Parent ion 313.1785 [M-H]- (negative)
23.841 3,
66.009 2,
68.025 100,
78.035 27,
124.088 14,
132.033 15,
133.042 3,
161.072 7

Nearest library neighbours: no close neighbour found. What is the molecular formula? C16H22N6O. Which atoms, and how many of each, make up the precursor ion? C16H21N6O-. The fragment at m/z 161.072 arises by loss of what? C7H12N4. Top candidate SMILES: CCC(NC(=O)N1CCCC(n2cncn2)C1)c1ccncc1. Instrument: Bruker timsTOF Pro 2. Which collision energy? 40 eV. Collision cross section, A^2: 186.5.
